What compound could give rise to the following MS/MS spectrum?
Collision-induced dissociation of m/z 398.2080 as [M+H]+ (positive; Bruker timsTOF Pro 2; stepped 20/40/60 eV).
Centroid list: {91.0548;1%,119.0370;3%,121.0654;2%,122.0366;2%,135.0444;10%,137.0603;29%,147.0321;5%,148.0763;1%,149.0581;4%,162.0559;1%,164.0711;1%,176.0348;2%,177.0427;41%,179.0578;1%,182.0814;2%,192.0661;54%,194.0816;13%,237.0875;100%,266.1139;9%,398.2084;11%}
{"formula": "C22H27N3O4", "smiles": "O=C(NCc1ccc(OCC(N)=O)c(OC)c1)N1CC(C)(C)C1c1ccccc1"}
